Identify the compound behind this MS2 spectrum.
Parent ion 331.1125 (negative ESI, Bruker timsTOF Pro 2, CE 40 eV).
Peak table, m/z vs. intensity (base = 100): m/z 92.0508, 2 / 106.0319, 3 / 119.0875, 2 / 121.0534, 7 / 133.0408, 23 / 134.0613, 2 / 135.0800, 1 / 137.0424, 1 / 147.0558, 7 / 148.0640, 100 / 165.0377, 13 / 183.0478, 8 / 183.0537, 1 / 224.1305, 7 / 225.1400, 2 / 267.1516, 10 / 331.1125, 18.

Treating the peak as [M-H]- leaves a neutral of 331.1125 + 1.0073 = 332.1198 Da.
Within 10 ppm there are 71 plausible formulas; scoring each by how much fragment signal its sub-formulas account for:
C17H20N2O3S +0.9 ppm, 97%
C10H20N8OS2 -1.1 ppm, 94%
C14H21FN2O4S -2.5 ppm, 99%
C12H21ClN6OS +3.5 ppm, 93%
C11H21N6O2PS +4.0 ppm, 100%
Rather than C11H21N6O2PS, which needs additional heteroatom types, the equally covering C17H20N2O3S is selected (+0.9 ppm, RDBE 9).
Fragments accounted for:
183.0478 C9H11O2S-, loss of C8H8N2O
165.0377 C9H9OS-, loss of C8H10N2O2
148.0640 C8H8N2O-, loss of C9H11O2S
147.0558 C8H7N2O-, loss of C9H12O2S
133.0408 C7H5N2O-, loss of C10H14O2S
121.0534 C7H7NO-, loss of C10H12NO2S
Observed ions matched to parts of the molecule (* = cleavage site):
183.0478 *S(=O)(=O)c1c(C)cc(C)cc1C
148.0640 *Nc1ccc(NC(C)=O)cc1
147.0558 *Nc1ccc(NC(C)=O)cc1
133.0408 *Nc1ccc(NC(*)=O)cc1
Compound: CC(=O)Nc1ccc(NS(=O)(=O)c2c(C)cc(C)cc2C)cc1; Formula: C17H20N2O3S
